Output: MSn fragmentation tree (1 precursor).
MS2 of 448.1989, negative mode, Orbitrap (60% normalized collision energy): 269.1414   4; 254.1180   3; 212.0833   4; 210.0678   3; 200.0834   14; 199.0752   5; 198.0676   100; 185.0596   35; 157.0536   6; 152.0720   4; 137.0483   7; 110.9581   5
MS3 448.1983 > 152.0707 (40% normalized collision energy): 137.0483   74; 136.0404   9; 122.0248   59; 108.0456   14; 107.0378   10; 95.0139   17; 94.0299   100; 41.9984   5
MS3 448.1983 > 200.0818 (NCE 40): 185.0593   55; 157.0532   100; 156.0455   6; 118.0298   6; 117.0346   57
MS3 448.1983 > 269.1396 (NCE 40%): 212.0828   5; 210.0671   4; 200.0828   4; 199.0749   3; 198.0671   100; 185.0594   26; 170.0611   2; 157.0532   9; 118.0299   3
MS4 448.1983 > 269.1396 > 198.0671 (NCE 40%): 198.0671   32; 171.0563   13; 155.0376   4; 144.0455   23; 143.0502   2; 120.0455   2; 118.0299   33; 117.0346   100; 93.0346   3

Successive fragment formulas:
C24H26N5O4- -(C16H16N4O2)-> C8H10NO2-
C24H26N5O4- -(C13H16N2O3)-> C11H10N3O-
C24H26N5O4- -(C9H9NO3)-> C15H17N4O- -(C4H9N)-> C11H8N3O-
Q: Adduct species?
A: [M-H]-
Q: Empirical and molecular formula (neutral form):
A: C24H27N5O4
Q: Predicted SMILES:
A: COc1ccc(-c2ccc(N3CCN(C(=O)Nc4cc(OC)cc(OC)c4)CC3)nn2)cc1
